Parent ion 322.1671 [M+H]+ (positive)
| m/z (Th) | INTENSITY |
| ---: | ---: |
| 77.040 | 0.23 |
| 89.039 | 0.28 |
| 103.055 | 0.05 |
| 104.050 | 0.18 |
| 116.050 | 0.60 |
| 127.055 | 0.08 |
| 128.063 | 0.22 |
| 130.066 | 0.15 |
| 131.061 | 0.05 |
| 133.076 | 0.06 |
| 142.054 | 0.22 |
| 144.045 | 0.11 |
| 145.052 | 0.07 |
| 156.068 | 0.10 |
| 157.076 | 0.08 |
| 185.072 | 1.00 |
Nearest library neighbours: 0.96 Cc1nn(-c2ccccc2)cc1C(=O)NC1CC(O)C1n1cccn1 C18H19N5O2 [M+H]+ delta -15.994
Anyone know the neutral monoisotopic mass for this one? 321.1590
Possible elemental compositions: C7H22ClF2N9O (-1.8 ppm), C16H24N3O2P (-2.5 ppm), C18H19N5O (+2.7 ppm), C13H25FN3O3P (-6.0 ppm); 25 CHNOPSFCl formulas within 10 ppm
Neutral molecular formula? C18H19N5O
Enter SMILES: Cc1nn(-c2ccccc2)cc1C(=O)N(C)CCc1cnccn1
Instrument: Bruker timsTOF Pro 2
Which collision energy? 60 eV
Collision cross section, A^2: 181.5
